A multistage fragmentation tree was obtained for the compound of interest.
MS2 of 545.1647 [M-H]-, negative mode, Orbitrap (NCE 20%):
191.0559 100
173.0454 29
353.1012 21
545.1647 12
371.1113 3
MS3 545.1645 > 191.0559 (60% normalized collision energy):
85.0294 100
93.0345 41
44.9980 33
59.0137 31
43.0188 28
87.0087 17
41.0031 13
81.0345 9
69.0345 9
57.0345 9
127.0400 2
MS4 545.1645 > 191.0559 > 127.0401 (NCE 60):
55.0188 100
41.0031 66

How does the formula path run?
C27H29O12- -(C20H18O6)-> C7H11O6- -(CH4O3)-> C6H7O3-
{"formula": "C27H30O12", "smiles": "COc1cc(C2Oc3c(OC)cc(C=CC(=O)OC4CC(O)(C(=O)O)CC(O)C4O)cc3C2CO)ccc1O"}
